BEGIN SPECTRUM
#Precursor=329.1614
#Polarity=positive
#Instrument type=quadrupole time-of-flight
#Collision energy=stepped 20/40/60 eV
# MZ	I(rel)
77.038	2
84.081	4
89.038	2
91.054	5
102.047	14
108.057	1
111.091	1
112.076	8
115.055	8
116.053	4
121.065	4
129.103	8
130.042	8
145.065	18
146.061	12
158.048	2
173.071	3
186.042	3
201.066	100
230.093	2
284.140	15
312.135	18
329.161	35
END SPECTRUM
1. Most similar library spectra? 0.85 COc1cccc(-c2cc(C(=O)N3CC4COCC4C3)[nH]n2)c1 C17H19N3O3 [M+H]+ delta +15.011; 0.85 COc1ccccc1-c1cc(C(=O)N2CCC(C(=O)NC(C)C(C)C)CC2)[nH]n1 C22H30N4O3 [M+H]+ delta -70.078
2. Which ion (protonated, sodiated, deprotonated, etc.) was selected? [M+H]+
3. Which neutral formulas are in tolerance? C17H20N4O3 (+1.8 ppm), C11H21N8O2P (+4.9 ppm), C12H18F2N8O (-9.3 ppm); 45 CHNOPSFCl formulas within 10 ppm
4. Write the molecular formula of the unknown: C17H20N4O3
5. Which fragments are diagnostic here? 84.081 = tetrahydropyridinium (piperidine type)
6. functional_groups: amide; methoxy; benzene ring; piperidine; pyrazole
7. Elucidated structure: O(C)c1cccc(-c2cc(C(=O)N3CCC(C(N)=O)CC3)[nH]n2)c1
